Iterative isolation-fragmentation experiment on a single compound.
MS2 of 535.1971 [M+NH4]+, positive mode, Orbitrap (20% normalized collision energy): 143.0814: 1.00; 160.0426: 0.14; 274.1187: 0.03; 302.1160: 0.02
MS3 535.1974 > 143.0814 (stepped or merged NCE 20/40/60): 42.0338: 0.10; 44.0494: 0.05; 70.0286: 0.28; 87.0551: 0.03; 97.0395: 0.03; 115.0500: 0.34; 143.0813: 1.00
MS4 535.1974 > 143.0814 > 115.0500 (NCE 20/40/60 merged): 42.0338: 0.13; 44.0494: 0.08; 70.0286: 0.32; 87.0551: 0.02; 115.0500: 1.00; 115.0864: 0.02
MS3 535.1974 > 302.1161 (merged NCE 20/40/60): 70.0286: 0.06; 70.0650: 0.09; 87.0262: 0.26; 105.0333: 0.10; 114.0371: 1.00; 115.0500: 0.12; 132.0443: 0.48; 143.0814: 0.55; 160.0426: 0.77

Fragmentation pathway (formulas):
C23H31N6O7S+ -(C17H20N4O5S)-> C6H11N2O2+ -(C2H4)-> C4H7N2O2+
{"formula": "C23H27N5O7S", "name": "piperacillin", "smiles": "CCN1CCN(C(=O)NC(C(=O)NC2C(=O)N3C2SC(C)(C)C3C(=O)O)c2ccccc2)C(=O)C1=O"}
